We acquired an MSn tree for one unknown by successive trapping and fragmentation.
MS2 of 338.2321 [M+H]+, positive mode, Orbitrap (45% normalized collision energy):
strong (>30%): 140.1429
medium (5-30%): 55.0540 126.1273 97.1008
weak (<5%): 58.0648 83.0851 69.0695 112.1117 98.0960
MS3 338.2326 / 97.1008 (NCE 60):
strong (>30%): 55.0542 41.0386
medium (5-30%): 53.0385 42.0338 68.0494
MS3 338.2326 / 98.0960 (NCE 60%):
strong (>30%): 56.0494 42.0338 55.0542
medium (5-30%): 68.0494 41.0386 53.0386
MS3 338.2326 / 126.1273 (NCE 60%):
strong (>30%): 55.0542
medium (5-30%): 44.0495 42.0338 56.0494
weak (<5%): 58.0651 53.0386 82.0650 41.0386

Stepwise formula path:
C19H32NO4+, minus C12H19NO4 gives C7H13+
C19H32NO4+, minus C13H20O4 gives C6H12N+
C19H32NO4+, minus C11H16O4 gives C8H16N+
{"formula": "C19H31NO4", "smiles": "COc1cccc(OC)c1OCCOCCN1CC(C)CC(C)C1"}
